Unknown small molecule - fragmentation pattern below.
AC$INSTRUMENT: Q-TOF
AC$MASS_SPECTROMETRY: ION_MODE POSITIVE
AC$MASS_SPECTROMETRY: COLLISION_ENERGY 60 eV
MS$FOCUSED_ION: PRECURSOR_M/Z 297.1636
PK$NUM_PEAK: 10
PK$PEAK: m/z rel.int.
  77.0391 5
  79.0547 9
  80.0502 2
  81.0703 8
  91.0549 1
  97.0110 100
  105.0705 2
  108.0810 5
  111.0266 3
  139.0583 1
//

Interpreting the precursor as [M+H]+ gives M = 297.1636 - 1.0073, i.e. 296.1563 Da.
Against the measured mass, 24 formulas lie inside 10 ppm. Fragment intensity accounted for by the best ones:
C15H24N2O2S +1.6 ppm, 100%
C12H22F2N2O4 +5.3 ppm, 87%
C8H21FN8OS +6.8 ppm, 96%
C17H22F2O2 -8.3 ppm, 95%
C13H23F3N2S +9.9 ppm, 94%
Best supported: C15H24N2O2S, mass error +1.6 ppm, RDBE 5.
Proposed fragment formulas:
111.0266 C6H7S+, loss of C9H18N2O2
108.0810 C7H10N+, loss of C8H15NO2S
97.0110 C5H5S+, loss of C10H20N2O2
81.0703 C6H9+, loss of C9H16N2O2S
79.0547 C6H7+, loss of C9H18N2O2S
77.0391 C6H5+, loss of C9H20N2O2S
Confirmed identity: 1-(4-hydroxycyclohexyl)-3-[2-methyl-3-(thiophen-2-yl)propyl]urea, C15H24N2O2S, CC(CNC(=O)NC1CCC(O)CC1)Cc1cccs1
